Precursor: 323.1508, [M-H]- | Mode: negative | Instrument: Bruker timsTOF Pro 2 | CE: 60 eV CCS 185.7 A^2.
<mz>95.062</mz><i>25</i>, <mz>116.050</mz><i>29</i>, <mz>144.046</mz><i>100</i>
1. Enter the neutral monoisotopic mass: 324.1586
2. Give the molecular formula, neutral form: C18H20N4O2
3. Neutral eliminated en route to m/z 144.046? C9H13N3O
4. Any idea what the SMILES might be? Cc1cc(C)n(CC(C)NC(=O)c2cc3ccccc3c(=O)[nH]2)n1
